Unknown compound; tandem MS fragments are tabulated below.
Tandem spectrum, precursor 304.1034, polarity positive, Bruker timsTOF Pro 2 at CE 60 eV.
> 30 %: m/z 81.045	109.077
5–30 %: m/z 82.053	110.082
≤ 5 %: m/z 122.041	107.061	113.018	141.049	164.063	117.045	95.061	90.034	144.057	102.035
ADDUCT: [M+H]+
FORMULA: C14H14FN5S
SMILES: n1nc(SCc2nccn2CC)[nH]c1-c1ccccc1F
